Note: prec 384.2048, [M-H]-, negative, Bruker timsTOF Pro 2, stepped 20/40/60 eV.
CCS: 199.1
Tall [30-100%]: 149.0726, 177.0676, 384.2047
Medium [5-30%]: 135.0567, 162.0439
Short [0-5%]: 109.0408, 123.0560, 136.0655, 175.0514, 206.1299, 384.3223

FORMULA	C20H27N5O3
SMILES	CCOc1cccc(N2CCN(C(=O)CCc3c(C)nc(C)[nH]c3=O)CC2)n1
